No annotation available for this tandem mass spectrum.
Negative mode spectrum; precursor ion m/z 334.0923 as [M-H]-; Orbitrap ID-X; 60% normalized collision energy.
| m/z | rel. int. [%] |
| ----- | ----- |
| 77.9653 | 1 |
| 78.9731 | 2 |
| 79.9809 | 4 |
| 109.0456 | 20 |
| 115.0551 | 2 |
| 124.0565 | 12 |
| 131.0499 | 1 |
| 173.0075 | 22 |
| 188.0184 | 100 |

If [M-H]- is correct, the neutral compound is 334.0923 + 1.0073 = 335.0996 Da.
Elemental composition C17H18FNO3S (+1.3 ppm, RDBE 9), picked from 34 formulas within 5 ppm.
Proposed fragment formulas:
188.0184 C7H7FNO2S-, loss of C10H10O
173.0075 C7H6FO2S-, loss of C10H11NO
109.0456 C7H6F-, loss of C10H11NO3S
79.9809 H2NO2S-, loss of C17H15FO
Assign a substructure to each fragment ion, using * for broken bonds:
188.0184 *NS(=O)(=O)c1ccc(F)cc1C
173.0075 *S(=O)(=O)c1ccc(F)cc1C
109.0456 *c1ccc(F)cc1C
79.9809 *NS(*)(=O)=O
Answer: C17H18FNO3S, Cc1cc(F)ccc1S(=O)(=O)NCC1(O)Cc2ccccc2C1
